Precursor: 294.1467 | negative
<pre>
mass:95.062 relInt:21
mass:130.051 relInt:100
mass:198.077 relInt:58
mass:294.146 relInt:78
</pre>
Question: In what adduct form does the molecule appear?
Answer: [M-H]-
Question: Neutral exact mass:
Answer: 295.1532
Question: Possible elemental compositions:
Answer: C7H18F5N7 (-1.4 ppm), C14H21N3O4 (+2.6 ppm), C9H22ClN7O2 (+5.5 ppm), C11H25N3O4S (-8.8 ppm); 20 CHNOPSFCl formulas within 10 ppm
Question: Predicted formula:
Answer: C14H21N3O4
Question: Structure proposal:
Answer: Cc1cc(C)n(C(C)CC(=O)N2CCOC(C(=O)O)C2)n1
Question: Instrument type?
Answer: Bruker timsTOF Pro 2
Question: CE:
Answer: 20/40/60 eV combined
Question: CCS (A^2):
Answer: 170.6
